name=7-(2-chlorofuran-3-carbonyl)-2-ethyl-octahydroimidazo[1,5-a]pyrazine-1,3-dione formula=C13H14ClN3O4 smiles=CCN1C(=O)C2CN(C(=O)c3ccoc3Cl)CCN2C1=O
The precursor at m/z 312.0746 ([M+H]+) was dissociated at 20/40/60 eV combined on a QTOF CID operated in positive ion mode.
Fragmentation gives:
- STRONG: 128.9742 [C5H2ClO2+]
- MEDIUM: 312.0753 [C13H15ClN3O4+], 86.9630, 72.9839 [C3H2Cl+]
- WEAK: 100.9794 [C4H2ClO+]
CCS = 166.0
